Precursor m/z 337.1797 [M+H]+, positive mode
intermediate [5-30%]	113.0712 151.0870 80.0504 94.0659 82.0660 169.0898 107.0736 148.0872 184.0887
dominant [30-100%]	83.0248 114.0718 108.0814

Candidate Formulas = C17H27F3OS (-3.1 ppm), C15H21FN6O2 (+4.2 ppm), C12H25ClF4N4 (+6.1 ppm), C16H29ClO5 (+6.2 ppm); 39 CHNOPSFCl formulas within 10 ppm
Formula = C15H21FN6O2
Smiles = Cc1nnc(N2CC(F)CC2CN(C)Cc2nc(C3CC3)no2)o1
Instrument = Bruker timsTOF Pro 2
Collision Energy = 60 eV
Ccs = 176.9
